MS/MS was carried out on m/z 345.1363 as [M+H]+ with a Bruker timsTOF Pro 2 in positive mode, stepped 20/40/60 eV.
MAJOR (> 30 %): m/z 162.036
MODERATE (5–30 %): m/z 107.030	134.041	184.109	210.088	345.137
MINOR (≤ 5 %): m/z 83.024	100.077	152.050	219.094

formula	C17H17FN4O3
groups	amide, benzene ring, indole, morpholine, aryl fluoride
smiles	Cc1noc(C2CN(C(=O)c3cc4cc(F)ccc4[nH]3)CC(C)O2)n1
name	5-fluoro-2-[(2R,6R)-2-methyl-6-(3-methyl-1,2,4-oxadiazol-5-yl)morpholine-4-carbonyl]-1H-indole
